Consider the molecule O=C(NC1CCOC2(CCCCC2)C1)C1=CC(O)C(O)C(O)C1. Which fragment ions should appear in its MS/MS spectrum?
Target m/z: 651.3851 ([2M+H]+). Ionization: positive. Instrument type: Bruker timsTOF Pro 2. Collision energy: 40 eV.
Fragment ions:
135.118:13 174.075:19 174.110:2 326.198:100
CCS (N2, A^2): 264.0
